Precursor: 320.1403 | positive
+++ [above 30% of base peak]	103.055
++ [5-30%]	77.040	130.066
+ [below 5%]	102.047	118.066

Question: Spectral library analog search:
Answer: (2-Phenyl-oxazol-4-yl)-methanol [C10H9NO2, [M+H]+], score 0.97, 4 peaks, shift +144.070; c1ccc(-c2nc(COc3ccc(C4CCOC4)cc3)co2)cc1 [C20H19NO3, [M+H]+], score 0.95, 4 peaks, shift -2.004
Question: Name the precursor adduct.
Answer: [M+H]+
Question: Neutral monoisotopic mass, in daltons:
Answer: 319.1321
Question: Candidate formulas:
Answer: C19H17N3O2 (+3.0 ppm), C11H22ClN7S (-4.9 ppm), C15H23ClFNO3 (-6.3 ppm), C12H24ClF2NO4 (-9.9 ppm); 44 CHNOPSFCl formulas within 10 ppm
Question: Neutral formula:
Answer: C19H17N3O2
Question: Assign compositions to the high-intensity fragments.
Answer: 130.066 C9H8N+; 103.055 C8H7+; 77.040 C6H5+
Question: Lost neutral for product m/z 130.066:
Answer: C10H10N2O2
Question: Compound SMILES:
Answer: NC(=O)C1Cc2ccccc2N1Cc1coc(-c2ccccc2)n1
Question: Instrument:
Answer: Bruker timsTOF Pro 2
Question: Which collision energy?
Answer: 60 eV
Question: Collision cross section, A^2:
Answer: 174.3
